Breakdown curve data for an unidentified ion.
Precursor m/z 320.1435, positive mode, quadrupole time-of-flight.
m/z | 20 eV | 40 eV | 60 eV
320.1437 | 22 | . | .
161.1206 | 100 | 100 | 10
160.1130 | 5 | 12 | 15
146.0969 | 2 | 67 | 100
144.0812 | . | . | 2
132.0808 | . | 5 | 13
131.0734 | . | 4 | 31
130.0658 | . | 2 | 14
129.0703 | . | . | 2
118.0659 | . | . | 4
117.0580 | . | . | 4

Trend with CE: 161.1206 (C11H15N+) dominant early, 146.0969 (C10H12N+) dominant late.
1. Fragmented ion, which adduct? [M+H]+
2. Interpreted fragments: 161.1206 C11H15N+; 160.1130 C11H14N+; 146.0969 C10H12N+; 132.0808 C9H10N+; 131.0734 C9H9N+; 130.0658 C9H8N+
3. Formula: C16H21N3O2S
4. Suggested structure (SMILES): CCc1cccc2c1N(S(=O)(=O)c1cn(C)c(C)n1)CCC2
5. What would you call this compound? 1-[(1,2-dimethyl-1H-imidazol-4-yl)sulfonyl]-8-ethyl-1,2,3,4-tetrahydroquinoline
